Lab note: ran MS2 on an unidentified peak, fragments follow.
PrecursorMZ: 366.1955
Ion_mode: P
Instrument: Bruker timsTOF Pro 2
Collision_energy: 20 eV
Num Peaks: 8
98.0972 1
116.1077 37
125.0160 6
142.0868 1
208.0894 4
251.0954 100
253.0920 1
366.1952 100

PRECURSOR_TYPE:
[M+H]+
Which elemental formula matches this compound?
C19H28ClN3O2
Identify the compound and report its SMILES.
CC(O)C1CCN(C(=O)NC2CCN(Cc3ccc(Cl)cc3)CC2)C1
